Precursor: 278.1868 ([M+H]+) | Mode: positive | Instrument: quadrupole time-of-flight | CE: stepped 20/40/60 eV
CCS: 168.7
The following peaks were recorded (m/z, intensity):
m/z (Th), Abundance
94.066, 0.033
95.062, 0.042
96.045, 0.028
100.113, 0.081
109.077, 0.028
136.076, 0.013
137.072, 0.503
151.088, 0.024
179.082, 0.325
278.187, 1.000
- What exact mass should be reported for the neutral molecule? 277.1790
- Which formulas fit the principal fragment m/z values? 179.082 C9H11N2O2+; 137.072 C7H9N2O+; 100.113 C6H14N+; 95.062 C5H7N2+; 94.066 C6H8N+
- Which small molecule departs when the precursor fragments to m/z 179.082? C6H13N
- Deduce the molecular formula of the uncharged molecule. C15H23N3O2
- Please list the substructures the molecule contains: amide; pyrimidine
- Inferred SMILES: CCCN(C(=O)CCc1c(C)nc(=O)[nH]c1C)C1CC1
